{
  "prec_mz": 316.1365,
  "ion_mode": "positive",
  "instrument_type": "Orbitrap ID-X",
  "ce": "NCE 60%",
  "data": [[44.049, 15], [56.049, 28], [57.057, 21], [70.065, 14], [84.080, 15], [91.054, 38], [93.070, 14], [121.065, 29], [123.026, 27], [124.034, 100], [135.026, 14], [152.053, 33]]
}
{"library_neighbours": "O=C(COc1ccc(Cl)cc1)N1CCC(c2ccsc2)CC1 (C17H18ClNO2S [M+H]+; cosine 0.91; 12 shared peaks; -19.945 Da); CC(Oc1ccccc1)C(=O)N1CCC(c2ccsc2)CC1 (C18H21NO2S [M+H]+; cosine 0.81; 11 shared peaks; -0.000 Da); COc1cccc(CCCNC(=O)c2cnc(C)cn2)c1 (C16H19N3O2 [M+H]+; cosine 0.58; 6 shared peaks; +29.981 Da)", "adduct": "[M+H]+", "neutral_mass": "315.1293", "candidate_formulas": "C18H21NO2S (-0.2 ppm), C10H17N7O5 (+0.3 ppm), C11H18FN7OS (+4.7 ppm), C13H16F3N5O (-4.7 ppm); 20 CHNOPSFCl formulas within 5 ppm", "formula": "C18H21NO2S", "diagnostic_ions": "84.080 = tetrahydropyridinium (piperidine type)", "groups": "amide, benzene ring, piperidine, thiophene", "smiles": "c1ccc(OCC(=O)N2CCC(c3ccsc3)CC2)c(C)c1"}
